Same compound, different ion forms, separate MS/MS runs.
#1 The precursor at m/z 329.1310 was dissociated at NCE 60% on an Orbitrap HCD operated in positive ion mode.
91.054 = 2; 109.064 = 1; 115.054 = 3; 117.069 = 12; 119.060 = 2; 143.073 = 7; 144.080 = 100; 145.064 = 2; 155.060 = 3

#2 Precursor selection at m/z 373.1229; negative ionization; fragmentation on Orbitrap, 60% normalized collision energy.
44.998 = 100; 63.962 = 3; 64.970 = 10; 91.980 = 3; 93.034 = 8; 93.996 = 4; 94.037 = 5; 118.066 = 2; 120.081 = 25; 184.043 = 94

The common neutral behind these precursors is 328.1237 from 329.1310 as [M+H]+; 328.1247 from 373.1229 as [M+HCOO]-.
1. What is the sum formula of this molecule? C18H20N2O2S
2. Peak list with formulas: from the [M+HCOO]- precursor, 93.996 CH4NO2S-; 91.980 CH2NO2S-; 64.970 HO2S-
3. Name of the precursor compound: N-[2-(1H-indol-3-yl)ethyl]-N,4-dimethylbenzenesulfonamide
4. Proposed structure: Cc1ccc(S(=O)(=O)N(C)CCc2c[nH]c3ccccc23)cc1
